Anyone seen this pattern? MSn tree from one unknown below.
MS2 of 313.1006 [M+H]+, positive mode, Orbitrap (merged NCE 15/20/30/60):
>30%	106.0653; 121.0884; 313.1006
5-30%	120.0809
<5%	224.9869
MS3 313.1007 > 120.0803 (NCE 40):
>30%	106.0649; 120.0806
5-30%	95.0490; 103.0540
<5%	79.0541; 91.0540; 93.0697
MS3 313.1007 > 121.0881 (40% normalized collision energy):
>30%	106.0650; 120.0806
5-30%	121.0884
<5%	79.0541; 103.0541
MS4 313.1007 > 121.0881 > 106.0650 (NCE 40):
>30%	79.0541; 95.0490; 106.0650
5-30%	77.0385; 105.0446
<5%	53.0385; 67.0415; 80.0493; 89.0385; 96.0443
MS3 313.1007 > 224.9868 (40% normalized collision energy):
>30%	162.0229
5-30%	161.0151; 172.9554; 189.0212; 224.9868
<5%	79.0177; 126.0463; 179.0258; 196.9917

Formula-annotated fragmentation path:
C17H17N2O2S+ -(C9H7NO2S)-> C8H10N+
C17H17N2O2S+ -(C9H6NO2S)-> C8H11N+ -(CH3)-> C7H8N+
{"formula": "C17H16N2O2S", "smiles": "Cc1ccc(NS(=O)(=O)c2cccc3cccnc23)c(C)c1"}
